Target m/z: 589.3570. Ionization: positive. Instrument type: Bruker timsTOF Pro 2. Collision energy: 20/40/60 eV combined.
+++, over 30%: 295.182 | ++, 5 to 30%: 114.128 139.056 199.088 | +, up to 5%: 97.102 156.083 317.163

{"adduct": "[2M+H]+", "formula": "C16H23FN2O2", "groups": "methoxy, urea, benzene ring, aryl fluoride", "smiles": "COc1cc(F)cc(CNC(=O)NC2CCCC(C)C2)c1"}
